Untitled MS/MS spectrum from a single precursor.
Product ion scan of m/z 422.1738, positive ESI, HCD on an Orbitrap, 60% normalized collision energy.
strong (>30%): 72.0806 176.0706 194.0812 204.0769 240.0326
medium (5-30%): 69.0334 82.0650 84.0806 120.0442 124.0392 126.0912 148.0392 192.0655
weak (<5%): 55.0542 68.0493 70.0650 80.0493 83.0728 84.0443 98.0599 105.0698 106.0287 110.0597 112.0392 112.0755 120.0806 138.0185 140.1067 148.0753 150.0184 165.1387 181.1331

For [M+H]+ the neutral molecule weighs 422.1738 - 1.0073 = 421.1665.
Accurate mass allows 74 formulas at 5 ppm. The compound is C20H27N3O5S (-1.5 ppm, 9 rings plus double bonds).
Taking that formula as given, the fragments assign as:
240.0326 C10H10NO4S+, loss of C10H18N2O
176.0706 C10H10NO2+, loss of C10H18N2O3S
148.0392 C8H6NO2+, loss of C12H22N2O3S
126.0912 C7H12NO+, loss of C13H16N2O4S
120.0442 C7H6NO+, loss of C13H22N2O4S
84.0806 C5H10N+, loss of C15H18N2O5S; tetrahydropyridinium (piperidine type)
82.0650 C5H8N+, loss of C15H20N2O5S
72.0806 C4H10N+, loss of C16H18N2O5S
69.0334 C4H5O+, loss of C16H23N3O4S
Cleavage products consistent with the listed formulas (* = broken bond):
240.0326 *S(=O)(=O)c1ccc2c(c1)NC(=O)C(CC)O2
176.0706 *c1ccc2c(c1)NC(=O)C(CC)O2
148.0392 *c1ccc2c(c1)NC(=O)C(*)O2
84.0806 *C1CCN(*)CC1
Annotated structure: 2-ETHYL-6-{[4-(PYRROLIDINE-1-CARBONYL)PIPERIDIN-1-YL]SULFONYL}-3,4-DIHYDRO-2H-1,4-BENZOXAZIN-3-ONE (C20H27N3O5S), CCC1Oc2ccc(S(=O)(=O)N3CCC(C(=O)N4CCCC4)CC3)cc2NC1=O
